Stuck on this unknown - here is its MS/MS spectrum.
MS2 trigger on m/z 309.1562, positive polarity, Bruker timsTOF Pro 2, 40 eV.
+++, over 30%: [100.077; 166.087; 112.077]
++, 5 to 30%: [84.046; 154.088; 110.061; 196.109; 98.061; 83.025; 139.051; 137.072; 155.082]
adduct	[M+H]+
neutral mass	308.1485
fragments	166.087 C9H12NO2+; 154.088 C8H12NO2+; 112.077 C6H10NO+; 100.077 C5H10NO+; 84.046 C4H6NO+
diagnostic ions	100.077 = methylene-morpholinium
formula	C14H20N4O4
rdbe	7
smiles	C1C(C(=O)N2CCOC(C)C2c2nc(C)no2)CN1C(C)=O
